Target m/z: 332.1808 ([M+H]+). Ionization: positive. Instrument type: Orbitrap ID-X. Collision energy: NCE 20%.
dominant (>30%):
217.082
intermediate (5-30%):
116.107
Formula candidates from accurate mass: C17H30ClNOS (-0.4 ppm), C12H27F2N3O3S (-1.8 ppm), C14H28ClF2NO3 (+2.9 ppm), C20H23F2NO (-3.8 ppm); 17 CHNOPSFCl formulas within 5 ppm. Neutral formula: C20H23F2NO. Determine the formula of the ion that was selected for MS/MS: C20H24F2NO+. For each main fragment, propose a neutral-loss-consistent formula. 217.082 C14H11F2+, 116.107 C6H14NO+. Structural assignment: CC(OCCN1CCCC1)(c1ccc(F)cc1)c1ccc(F)cc1. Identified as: 1-{2-[1,1-bis(4-fluorophenyl)ethoxy]ethyl}pyrrolidine.
